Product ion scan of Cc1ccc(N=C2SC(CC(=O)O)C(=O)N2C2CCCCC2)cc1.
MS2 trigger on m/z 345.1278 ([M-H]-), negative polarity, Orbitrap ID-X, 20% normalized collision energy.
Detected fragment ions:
strong (>30%): 160.075 [C10H10NO-]
medium (5-30%): 130.980 [C4H3O3S-] 152.107 [C9H14NO-] 247.126
weak (<5%): 86.990 [C3H3OS-]
